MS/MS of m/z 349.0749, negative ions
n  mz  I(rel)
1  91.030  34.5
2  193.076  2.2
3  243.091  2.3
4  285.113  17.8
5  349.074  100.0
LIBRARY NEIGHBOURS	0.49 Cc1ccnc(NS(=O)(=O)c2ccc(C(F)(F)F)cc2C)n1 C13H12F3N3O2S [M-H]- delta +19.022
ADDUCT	[M-H]-
NEUTRAL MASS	350.0837
FORMULA	C18H14N4O2S
FRAGMENTS	91.030 C5H3N2-
CLASS	Biphenyls and derivatives
SMILES	N#Cc1ccc(-c2ccc(S(=O)(=O)Nc3cccc(N)n3)cc2)cc1
INSTRUMENT	Orbitrap ID-X
COLLISION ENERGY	NCE 20
